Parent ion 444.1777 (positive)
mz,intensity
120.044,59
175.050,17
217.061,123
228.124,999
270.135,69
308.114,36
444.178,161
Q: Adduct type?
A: [M+H]+
Q: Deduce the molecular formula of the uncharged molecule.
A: C23H21N7O3
Q: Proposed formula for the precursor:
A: C23H22N7O3+
Q: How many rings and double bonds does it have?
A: 17
Q: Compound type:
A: Benzodiazepines
Q: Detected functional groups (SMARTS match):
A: amide, lactam, benzene ring, indole
Q: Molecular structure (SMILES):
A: O=C(CC1NC(=O)c2ccccc2NC1=O)Nc1n[nH]c(CCc2c[nH]c3ccccc23)n1
Q: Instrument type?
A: Orbitrap ID-X
Q: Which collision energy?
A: 20% (normalized)
